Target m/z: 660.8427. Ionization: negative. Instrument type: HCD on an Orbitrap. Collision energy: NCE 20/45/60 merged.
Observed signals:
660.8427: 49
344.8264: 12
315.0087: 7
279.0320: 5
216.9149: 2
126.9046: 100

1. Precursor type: [M-H]-
2. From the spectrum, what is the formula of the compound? C22H14Cl2I2N2O2
3. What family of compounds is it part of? Benzenoids > Benzene and substituted derivatives > Diphenylacetonitriles
4. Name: Closantel
5. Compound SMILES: Cc1cc(C(C#N)c2ccc(Cl)cc2)c(Cl)cc1NC(=O)c1cc(I)cc(I)c1O
